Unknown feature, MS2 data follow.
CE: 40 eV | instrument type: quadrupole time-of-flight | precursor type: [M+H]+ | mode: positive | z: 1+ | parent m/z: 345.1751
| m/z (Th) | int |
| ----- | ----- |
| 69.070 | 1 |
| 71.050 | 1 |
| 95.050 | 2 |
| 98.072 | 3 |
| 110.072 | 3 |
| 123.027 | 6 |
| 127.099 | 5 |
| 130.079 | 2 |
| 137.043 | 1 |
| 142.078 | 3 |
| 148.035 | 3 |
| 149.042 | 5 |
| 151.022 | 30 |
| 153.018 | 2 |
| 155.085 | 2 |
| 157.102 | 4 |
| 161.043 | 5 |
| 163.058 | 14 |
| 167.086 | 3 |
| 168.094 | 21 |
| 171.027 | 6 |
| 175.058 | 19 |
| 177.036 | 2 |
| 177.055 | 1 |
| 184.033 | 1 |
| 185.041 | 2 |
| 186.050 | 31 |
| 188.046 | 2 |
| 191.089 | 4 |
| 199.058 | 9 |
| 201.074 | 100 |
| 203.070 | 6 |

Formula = C18H24N4OS
Smiles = CCn1cnnc1CNC(=O)c1cc(C)ccc1SC1CCCC1
